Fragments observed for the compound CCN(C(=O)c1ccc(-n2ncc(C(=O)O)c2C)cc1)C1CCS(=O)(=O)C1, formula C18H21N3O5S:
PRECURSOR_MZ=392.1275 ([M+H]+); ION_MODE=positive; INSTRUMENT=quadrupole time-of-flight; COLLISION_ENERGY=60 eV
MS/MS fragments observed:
intense, above 30% of base peak: m/z 229.062 [C12H9N2O3+] / 155.061 [C10H7N2+] / 201.066 [C11H9N2O2+] / 118.054
moderate, 5-30%: m/z 128.050 [C9H6N+] / 130.066 [C9H8N+] / 174.056 / 157.075 [C10H9N2+] / 132.045 / 183.056 [C11H7N2O+] / 104.050 / 156.045
